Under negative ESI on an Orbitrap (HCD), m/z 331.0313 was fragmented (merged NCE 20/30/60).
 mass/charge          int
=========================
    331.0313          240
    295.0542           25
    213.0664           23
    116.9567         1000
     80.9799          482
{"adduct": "[M-H]-", "formula": "C16H13ClN2O2S", "precursor_ion": "C16H12ClN2O2S-", "groups": "amide; benzene ring; thiophene; aryl chloride", "smiles": "Cc1coc(-c2cc(NC(=O)c3ccc(Cl)s3)ccc2C)n1"}
